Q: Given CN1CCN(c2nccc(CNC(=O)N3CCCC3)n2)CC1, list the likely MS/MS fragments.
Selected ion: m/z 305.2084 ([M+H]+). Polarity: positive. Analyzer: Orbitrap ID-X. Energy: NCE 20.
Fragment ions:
# s [> 30 %]
234.1349
# m [5–30 %]
72.0805, 177.0770, 305.2088
